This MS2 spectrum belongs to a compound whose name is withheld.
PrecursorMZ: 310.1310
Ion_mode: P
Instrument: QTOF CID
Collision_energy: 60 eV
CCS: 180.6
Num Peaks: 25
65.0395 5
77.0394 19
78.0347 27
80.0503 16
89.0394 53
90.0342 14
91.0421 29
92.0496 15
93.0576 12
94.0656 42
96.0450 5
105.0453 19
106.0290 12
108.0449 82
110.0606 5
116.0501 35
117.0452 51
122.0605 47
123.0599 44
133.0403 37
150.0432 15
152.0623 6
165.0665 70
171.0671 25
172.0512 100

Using [M+H]+, the arithmetic 310.1310 - 1.0073 gives 309.1237 Da for M.
My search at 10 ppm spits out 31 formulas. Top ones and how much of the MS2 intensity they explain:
C13H16FN5O3 0.0 ppm, 94%
C14H20N3O3P -1.6 ppm, 91%
C16H15N5O2 +3.7 ppm, 94%
C13H19N5O2S -7.2 ppm, 94%
Rather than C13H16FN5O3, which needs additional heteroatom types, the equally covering C16H15N5O2 is selected (+3.7 ppm, RDBE 12).
How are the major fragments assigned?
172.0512 C9H6N3O+, loss of C7H10N2O
165.0665 C8H9N2O2+, loss of C8H7N3
133.0403 C7H5N2O+, loss of C9H11N3O
122.0605 C7H8NO+, loss of C9H8N4O
117.0452 C7H5N2+, loss of C9H11N3O2
108.0449 C6H6NO+, loss of C10H10N4O
94.0656 C6H8N+, loss of C10H8N4O2
91.0421 C6H5N+, loss of C10H11N4O2
78.0347 C5H4N+, loss of C11H12N4O2
These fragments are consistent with N-[(6-methoxypyridin-3-yl)methyl]-2-phenyl-2H-1,2,3-triazole-4-carboxamide, C16H15N5O2 (COc1ccc(CNC(=O)c2cnn(-c3ccccc3)n2)cn1).
